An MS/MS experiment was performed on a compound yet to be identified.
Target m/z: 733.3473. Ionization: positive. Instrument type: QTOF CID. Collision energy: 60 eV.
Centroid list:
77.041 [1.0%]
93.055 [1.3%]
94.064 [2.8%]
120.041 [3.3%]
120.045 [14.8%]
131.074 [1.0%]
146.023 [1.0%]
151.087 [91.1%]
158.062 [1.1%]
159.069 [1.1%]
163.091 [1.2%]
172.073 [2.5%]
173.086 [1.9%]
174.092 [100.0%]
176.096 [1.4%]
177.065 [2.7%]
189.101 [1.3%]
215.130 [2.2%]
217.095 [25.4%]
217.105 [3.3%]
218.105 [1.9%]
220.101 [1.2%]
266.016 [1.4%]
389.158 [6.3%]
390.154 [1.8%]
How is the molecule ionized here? [2M+H]+
Which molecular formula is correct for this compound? C20H22N4O3
Canonical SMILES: CNC(=O)c1ccc(NC(=O)NCCc2c[nH]c3ccc(OC)cc23)cc1
Compound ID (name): 4-({[2-(5-methoxy-1H-indol-3-yl)ethyl]carbamoyl}amino)-N-methylbenzamide
